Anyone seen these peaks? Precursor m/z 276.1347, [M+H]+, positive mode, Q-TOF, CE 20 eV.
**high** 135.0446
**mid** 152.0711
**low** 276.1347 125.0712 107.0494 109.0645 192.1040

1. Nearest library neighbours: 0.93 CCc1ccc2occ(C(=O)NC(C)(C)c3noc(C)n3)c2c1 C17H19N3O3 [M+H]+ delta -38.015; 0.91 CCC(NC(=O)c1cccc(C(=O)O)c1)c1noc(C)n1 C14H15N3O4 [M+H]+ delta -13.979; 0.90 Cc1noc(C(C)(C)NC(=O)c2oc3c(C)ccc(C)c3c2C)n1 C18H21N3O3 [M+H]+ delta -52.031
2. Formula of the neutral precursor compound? C14H17N3O3
3. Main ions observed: 152.0711 C8H10NO2+; 135.0446 C8H7O2+
4. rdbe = 8
5. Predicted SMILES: n1oc(C)nc1C(C)(C)NC(=O)c1ccc(C)c(O)c1
